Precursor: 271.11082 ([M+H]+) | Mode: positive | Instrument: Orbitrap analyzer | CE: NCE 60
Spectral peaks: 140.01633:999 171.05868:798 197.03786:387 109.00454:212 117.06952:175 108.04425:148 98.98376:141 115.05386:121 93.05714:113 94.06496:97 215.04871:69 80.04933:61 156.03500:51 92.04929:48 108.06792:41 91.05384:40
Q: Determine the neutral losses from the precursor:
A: C5H8O2 (a Boc group, as isobutene + CO2) to 171.05868
Q: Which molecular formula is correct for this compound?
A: C12H18N2O3S
Q: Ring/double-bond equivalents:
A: 5
Q: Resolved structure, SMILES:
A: CC(C)(C)OC(=O)Nc1ccc(S(C)(=N)=O)cc1
